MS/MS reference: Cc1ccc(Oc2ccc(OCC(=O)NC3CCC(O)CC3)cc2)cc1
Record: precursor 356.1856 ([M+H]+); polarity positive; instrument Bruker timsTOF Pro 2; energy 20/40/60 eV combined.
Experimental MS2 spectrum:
   peak_mz  abundance annotation
    77.039         12      C6H5+
    79.054         18      C6H7+
    81.070         28      C6H9+
    91.055         25      C7H7+
   107.049         32     C7H7O+
   129.070         11
   152.064         11     C12H8+
   153.070          8     C12H9+
   155.086         32    C12H11+
   167.086         12    C13H11+
   168.057          9    C12H8O+
   183.080         11   C13H11O+
   185.096         17   C13H13O+
   199.075         13  C13H11O2+
   200.083         52  C13H12O2+
   213.091        100  C14H13O2+
   241.086         10  C15H13O3+
   258.113         58 C15H16NO3+
   338.176          9 C21H24NO3+
   356.186         71 C21H26NO4+
Ion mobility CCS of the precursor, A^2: 203.2
